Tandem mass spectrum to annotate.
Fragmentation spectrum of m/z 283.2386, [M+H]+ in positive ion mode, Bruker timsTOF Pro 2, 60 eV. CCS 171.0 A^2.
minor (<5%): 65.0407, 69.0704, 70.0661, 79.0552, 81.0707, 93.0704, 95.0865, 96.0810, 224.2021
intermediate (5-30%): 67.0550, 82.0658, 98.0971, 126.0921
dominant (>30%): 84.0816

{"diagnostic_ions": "84.0816 = tetrahydropyridinium (piperidine type)", "formula": "C16H30N2O2", "rdbe": "3", "smiles": "CC(=O)NC1CCCN(CCCCC2CCOCC2)C1", "name": "N-{1-[4-(oxan-4-yl)butyl]piperidin-3-yl}acetamide"}
